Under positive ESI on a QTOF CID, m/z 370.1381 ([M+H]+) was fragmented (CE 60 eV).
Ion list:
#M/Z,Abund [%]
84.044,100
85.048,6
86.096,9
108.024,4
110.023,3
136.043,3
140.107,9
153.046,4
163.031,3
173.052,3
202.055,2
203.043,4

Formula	C17H18F3N3O3
Smiles	C(F)(F)Oc1ccc(F)c(-c2noc(C3CC(=O)N(CC(C)C)C3)n2)c1
Name	4-{3-[5-(difluoromethoxy)-2-fluorophenyl]-1,2,4-oxadiazol-5-yl}-1-(2-methylpropyl)pyrrolidin-2-one
